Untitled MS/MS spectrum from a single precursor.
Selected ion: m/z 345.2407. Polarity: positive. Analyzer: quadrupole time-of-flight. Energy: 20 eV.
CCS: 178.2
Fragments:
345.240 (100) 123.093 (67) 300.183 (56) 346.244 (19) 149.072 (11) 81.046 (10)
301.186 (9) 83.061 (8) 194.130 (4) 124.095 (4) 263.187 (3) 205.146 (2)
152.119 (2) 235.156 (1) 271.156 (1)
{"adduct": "[M+H]+", "formula": "C18H28N6O", "groups": "lactam; secondary amine; imidazole; pyrazole", "smiles": "CCN1C(=O)CC(CNCc2ccnn2C(C)C)C1c1nccn1C"}
